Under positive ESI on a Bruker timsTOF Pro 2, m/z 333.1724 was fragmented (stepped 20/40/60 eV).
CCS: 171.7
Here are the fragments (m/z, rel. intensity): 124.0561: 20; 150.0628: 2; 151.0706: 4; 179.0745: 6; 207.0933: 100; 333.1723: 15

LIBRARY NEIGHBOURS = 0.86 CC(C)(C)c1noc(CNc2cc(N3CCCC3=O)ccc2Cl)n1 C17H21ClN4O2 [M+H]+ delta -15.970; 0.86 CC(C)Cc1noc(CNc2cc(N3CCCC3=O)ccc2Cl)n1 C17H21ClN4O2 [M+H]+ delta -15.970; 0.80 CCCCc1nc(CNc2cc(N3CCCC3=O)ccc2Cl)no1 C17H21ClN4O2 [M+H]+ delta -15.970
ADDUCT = [M+H]+
NEUTRAL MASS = 332.1649
CANDIDATE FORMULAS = C17H21FN4O2 (+0.8 ppm), C16H25FO6 (+4.8 ppm), C14H27F3O3S (+5.5 ppm); 40 CHNOPSFCl formulas within 10 ppm
FORMULA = C17H21FN4O2
GROUPS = lactam; aniline nitrogen; benzene ring; aryl fluoride
SMILES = CC(C)(C)c1noc(CNc2cc(N3CCCC3=O)ccc2F)n1
